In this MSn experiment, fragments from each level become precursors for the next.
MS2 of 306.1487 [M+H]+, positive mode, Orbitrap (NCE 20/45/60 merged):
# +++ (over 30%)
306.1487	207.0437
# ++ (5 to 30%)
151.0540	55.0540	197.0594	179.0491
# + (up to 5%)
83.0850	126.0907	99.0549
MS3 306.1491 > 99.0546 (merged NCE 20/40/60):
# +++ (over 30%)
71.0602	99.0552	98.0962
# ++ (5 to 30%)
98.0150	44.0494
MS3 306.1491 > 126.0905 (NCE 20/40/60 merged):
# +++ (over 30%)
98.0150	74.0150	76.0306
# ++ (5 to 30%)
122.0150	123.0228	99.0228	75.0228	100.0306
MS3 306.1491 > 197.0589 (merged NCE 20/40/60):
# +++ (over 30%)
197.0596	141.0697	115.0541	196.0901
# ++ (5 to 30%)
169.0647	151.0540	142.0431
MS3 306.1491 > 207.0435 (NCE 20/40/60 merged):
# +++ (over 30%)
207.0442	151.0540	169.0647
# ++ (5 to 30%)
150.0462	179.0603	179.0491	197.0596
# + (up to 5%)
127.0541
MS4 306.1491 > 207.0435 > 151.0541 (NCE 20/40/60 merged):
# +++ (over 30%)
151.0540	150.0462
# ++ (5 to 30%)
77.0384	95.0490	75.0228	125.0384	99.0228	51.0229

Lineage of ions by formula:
C20H20NO2+ -(C13H8O)-> C7H12NO+
C20H20NO2+ -(C7H11N)-> C13H9O2+
C20H20NO2+ -(C6H13N)-> C14H7O2+ -(C2O2)-> C12H7+
Formula	C20H19NO2
Smiles	CC1CCN(C(=O)c2ccc3c(c2)C(=O)c2ccccc2-3)CC1
